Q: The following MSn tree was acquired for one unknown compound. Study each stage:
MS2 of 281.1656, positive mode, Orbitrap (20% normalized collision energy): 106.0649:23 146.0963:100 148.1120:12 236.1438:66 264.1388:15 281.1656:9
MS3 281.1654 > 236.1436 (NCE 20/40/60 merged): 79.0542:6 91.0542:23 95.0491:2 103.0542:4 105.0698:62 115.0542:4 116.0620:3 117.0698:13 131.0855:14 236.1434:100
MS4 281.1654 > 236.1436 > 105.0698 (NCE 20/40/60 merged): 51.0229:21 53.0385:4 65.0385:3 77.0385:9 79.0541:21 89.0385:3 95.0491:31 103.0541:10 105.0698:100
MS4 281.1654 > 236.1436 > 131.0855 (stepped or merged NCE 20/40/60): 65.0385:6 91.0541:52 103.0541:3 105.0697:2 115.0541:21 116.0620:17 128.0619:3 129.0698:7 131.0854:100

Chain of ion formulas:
C18H21N2O+ -(CH3NO)-> C17H18N+ -(C9H9N)-> C8H9+
C18H21N2O+ -(CH3NO)-> C17H18N+ -(C7H7N)-> C10H11+
Adduct	[M+H]+
Formula	C18H20N2O
Smiles	O=C(C(N)c1ccccc1)N1CCCc2ccccc2C1
